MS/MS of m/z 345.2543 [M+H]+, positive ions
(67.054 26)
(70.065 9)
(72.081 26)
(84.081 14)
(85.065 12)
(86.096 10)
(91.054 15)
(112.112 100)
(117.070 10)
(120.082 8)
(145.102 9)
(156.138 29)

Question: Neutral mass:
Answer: 344.2464
Question: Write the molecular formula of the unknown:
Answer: C21H32N2O2
Question: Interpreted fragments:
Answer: 156.138 C9H18NO+; 112.112 C7H14N+; 67.054 C5H7+
Question: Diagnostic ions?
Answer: 91.054 = benzyl/tropylium, 72.081 = valine immonium, 70.065 = pyrrolinium (proline/pyrrolidine immonium)
Question: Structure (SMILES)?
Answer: CC(C)C(NC1CCOCC1)C(=O)N1CC(c2ccccc2)CC1C
Question: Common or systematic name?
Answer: 3-methyl-1-(2-methyl-4-phenylpyrrolidin-1-yl)-2-[(oxan-4-yl)amino]butan-1-one
Question: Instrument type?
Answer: Bruker timsTOF Pro 2
Question: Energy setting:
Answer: 60 eV
Question: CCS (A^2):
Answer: 192.2
